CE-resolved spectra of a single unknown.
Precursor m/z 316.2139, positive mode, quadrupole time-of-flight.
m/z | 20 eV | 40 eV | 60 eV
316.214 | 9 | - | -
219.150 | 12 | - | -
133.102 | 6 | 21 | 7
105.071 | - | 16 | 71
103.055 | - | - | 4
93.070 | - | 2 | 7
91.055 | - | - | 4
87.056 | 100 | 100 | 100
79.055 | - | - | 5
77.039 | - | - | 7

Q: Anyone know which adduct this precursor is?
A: [M+H]+
Q: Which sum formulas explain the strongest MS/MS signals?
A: 219.150 C13H19N2O+, 133.102 C10H13+, 87.056 C3H7N2O+
Q: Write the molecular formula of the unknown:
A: C17H25N5O
Q: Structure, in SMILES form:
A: CCc1nncn1CCNC(=O)NC(C)(C)c1cccc(C)c1
